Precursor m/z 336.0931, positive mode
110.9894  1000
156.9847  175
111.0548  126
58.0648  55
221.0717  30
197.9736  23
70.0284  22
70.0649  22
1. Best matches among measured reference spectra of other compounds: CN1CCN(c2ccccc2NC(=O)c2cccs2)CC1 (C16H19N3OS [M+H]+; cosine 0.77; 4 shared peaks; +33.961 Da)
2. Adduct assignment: [M+H]+
3. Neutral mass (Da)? 335.0859
4. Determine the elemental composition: C16H18ClN3OS
5. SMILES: CN1CCN(c2c(Cl)cccc2NC(=O)c2cccs2)CC1
6. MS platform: Orbitrap ID-X
7. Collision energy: 45% (normalized)
